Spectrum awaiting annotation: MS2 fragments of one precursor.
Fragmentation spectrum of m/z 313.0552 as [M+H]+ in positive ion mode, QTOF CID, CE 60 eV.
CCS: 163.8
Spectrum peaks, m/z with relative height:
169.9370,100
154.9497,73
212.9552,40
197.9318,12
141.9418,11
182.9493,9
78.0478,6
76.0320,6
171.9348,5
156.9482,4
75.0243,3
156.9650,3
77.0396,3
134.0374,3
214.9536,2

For [M+H]+ the neutral molecule weighs 313.0552 - 1.0073 = 312.0479.
Allowing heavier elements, C13H17BrN2O2 fits at +1.9 ppm (RDBE 6).
Main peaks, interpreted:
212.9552 C8H6BrO2+, loss of C5H12N2
197.9318 C7H3BrO2+, loss of C6H15N2
169.9370 C6H3BrO+, loss of C7H15N2O
154.9497 C6H4Br+, loss of C7H14N2O2
141.9418 C5H3Br+, loss of C8H15N2O2
78.0478 C6H6+, loss of C7H12BrN2O2
76.0320 C6H4+, loss of C7H14BrN2O2
75.0243 C6H3+, loss of C7H15BrN2O2
Which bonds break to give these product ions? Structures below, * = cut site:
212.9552 *C(=O)c1ccc(Br)cc1OC
197.9318 *Oc1cc(Br)ccc1C(*)=O
169.9370 *Oc1cc(Br)ccc1*
154.9497 *c1ccc(Br)cc1*
Record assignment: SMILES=COc1cc(Br)ccc1C(=O)N1CCC(N)CC1; formula=C13H17BrN2O2
